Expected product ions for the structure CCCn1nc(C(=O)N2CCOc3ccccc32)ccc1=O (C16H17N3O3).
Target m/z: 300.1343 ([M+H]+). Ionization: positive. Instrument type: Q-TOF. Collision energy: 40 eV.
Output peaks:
strong (>30%): 95.025 123.020 134.061
medium (5-30%): 95.013 106.066 120.045 136.076 162.056 165.067 258.088
weak (<5%): 79.055 93.034 107.050 116.051 213.067 215.046
